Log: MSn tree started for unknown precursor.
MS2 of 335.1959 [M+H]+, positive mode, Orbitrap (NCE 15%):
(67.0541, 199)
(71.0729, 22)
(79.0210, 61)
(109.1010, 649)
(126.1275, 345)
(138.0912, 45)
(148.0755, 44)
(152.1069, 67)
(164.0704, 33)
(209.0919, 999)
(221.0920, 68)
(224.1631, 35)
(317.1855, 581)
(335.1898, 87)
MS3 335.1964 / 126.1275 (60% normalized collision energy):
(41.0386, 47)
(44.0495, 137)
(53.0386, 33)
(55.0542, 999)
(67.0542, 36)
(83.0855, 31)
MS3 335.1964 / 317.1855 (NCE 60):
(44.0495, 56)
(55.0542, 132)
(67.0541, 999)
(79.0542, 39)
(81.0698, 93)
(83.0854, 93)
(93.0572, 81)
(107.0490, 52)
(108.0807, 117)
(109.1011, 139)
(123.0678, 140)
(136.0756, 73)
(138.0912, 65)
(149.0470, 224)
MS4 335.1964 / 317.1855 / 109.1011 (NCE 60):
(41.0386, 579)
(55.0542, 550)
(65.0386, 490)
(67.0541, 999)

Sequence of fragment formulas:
C18H27N2O4+, minus C10H11NO4 gives C8H16N+
C18H27N2O4+, minus H2O gives C18H25N2O3+, minus C10H12N2O3 gives C8H13+
Molecular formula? C18H26N2O4. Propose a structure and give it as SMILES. COc1ccc(C)cc1NC(=O)C(=O)NCC(O)C1CCCCC1.
